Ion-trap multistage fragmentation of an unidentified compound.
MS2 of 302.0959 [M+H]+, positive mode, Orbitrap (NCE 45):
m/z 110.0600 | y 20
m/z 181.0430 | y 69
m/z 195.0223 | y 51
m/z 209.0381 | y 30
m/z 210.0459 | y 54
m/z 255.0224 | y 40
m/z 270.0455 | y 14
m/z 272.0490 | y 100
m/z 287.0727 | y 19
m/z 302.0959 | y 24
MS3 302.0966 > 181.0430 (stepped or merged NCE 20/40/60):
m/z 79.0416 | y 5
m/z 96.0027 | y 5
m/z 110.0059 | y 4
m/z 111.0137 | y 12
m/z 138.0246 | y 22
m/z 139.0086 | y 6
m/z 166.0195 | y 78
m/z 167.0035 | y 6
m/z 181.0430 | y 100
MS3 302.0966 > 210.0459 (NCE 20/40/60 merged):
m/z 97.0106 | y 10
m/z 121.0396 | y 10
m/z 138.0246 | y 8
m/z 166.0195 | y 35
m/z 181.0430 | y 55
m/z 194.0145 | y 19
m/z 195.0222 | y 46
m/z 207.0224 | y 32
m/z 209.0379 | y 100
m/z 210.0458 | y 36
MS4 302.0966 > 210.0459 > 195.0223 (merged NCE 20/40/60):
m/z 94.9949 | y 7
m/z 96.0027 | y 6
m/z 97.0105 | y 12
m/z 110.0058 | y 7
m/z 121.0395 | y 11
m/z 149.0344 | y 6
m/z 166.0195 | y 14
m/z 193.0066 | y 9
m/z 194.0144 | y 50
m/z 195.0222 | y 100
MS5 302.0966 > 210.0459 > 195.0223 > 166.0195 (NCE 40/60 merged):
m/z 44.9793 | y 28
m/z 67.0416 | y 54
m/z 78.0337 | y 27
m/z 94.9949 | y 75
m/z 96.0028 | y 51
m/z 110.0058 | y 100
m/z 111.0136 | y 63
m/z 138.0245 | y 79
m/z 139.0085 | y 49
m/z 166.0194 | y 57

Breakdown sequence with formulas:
C15H16N3O2S+ -(C7H7NO)-> C8H9N2OS+
C15H16N3O2S+ -(C6H6N)-> C9H10N2O2S+ -(CH3)-> C8H7N2O2S+ -(CHO)-> C7H6N2OS+
{"formula": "C15H15N3O2S", "smiles": "c1cccc(CNc2nc3c(OC)ccc(OC)c3s2)n1"}
